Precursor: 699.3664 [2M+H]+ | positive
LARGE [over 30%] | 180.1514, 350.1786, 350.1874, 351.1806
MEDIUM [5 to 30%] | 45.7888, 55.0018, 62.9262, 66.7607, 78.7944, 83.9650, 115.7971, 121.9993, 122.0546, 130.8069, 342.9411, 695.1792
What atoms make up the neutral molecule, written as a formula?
C21H23N3O2
Moieties:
amide, phenol, benzene ring, pyrrolidine, pyrazole
Suggested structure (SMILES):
c1(O)c(C(=O)N2CCCC2c2c(C)nn(C)c2C)ccc2ccccc12
Assigned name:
2-[2-(1,3,5-trimethyl-1H-pyrazol-4-yl)pyrrolidine-1-carbonyl]naphthalen-1-ol
Which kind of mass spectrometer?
Bruker timsTOF Pro 2
CE:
stepped 20/40/60 eV
Collision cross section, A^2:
240.5
